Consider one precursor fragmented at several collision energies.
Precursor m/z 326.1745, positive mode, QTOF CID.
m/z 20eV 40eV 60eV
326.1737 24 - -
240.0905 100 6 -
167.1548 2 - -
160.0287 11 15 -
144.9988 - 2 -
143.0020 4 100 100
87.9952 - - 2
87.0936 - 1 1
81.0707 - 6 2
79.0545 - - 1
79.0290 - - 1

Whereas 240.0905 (C11H15ClN3O+) is the most intense fragment under gentle conditions, 143.0020 (C5H4ClN2O+) prevails under harsh ones.
Adduct	[M+H]+
Formula	C15H24ClN5O
Smiles	Cn1cc(Cl)c(C(=O)NC2CCC(N3CCNCC3)CC2)n1
